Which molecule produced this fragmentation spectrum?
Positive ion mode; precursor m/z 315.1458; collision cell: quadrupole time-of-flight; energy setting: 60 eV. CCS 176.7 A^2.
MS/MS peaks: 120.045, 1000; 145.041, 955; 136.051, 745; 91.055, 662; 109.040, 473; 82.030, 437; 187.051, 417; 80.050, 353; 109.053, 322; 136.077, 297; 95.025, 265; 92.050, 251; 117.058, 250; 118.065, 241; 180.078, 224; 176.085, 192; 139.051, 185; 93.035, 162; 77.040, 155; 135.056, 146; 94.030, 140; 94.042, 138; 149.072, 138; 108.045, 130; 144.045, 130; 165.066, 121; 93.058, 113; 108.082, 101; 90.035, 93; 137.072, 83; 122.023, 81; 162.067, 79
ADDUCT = [M+H]+
FORMULA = C16H18N4O3
SMILES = c1(C(=O)N2CCN(c3ccccc3O)CC2)cc(OC)ncn1
